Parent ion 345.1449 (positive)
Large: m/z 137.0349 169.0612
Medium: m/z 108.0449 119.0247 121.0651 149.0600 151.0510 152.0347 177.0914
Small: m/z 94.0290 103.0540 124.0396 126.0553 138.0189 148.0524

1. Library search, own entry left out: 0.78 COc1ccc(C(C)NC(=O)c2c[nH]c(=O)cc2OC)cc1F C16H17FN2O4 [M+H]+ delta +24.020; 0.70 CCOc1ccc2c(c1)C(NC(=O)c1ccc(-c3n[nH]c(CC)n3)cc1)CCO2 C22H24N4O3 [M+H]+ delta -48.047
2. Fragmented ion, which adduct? [M+H]+
3. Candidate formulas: C18H20N2O5 (+1.2 ppm), C13H29ClN2O2S2 (+5.0 ppm), C14H26ClFO6 (-7.5 ppm), C18H21ClN4O (-8.0 ppm); 72 CHNOPSFCl formulas within 10 ppm
4. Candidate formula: C18H20N2O5
5. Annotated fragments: 177.0914 C11H13O2+; 169.0612 C7H9N2O3+; 152.0347 C7H6NO3+; 149.0600 C9H9O2+; 137.0349 C6H5N2O2+
6. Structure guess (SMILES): CCOc1ccc2c(c1)C(NC(=O)c1c[nH]c(=O)cc1OC)CCO2
7. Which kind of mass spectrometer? Bruker timsTOF Pro 2
8. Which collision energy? 40 eV
9. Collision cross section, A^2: 190.6
